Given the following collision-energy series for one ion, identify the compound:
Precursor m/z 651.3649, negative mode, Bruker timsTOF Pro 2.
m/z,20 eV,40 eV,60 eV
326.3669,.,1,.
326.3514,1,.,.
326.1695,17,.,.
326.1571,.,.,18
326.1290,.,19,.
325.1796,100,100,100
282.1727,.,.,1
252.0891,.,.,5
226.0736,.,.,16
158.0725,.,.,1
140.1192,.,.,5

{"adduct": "[2M-H]-", "fragments": "325.1796 C17H21N6O-; 226.0736 C11H8N5O-", "formula": "C17H22N6O", "smiles": "CC(C)CC(CN)Nc1nc2c(cnn2-c2ccccc2)c(=O)[nH]1"}
